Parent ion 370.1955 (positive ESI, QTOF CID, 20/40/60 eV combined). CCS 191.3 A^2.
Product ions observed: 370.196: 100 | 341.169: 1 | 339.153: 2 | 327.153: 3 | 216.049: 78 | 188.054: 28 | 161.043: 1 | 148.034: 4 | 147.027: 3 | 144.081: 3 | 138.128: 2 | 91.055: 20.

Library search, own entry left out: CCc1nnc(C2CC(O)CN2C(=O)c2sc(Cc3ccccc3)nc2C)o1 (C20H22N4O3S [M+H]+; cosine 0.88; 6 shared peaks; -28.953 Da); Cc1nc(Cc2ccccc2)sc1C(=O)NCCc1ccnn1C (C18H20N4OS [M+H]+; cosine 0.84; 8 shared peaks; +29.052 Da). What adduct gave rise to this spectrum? [M+H]+. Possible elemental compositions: C21H27N3OS (+2.0 ppm), C16H27F4N3S (+5.5 ppm), C14H24FN9S (+6.2 ppm), C11H22F3N9O2 (+9.1 ppm); 51 CHNOPSFCl formulas within 10 ppm. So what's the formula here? C21H27N3OS. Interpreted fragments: 327.153 C19H23N2OS+, 216.049 C12H10NOS+, 188.054 C11H10NS+, 91.055 C7H7+. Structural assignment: Cc1nc(Cc2ccccc2)sc1C(=O)N1CCC2(CCCN2C)CC1.
